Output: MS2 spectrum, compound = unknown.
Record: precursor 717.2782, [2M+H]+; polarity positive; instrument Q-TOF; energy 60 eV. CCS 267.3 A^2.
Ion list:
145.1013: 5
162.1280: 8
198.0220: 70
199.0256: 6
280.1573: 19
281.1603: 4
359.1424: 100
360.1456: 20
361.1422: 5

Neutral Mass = 358.1351
Precursor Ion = C38H45N4O6S2+
Fragments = 359.1424 C19H23N2O3S+, 198.0220 C8H8NO3S+, 162.1280 C11H16N+, 145.1013 C11H13+
Formula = C19H22N2O3S
Smiles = CC1C(c2ccccc2)CCN1C(=O)c1ccc(NS(C)(=O)=O)cc1
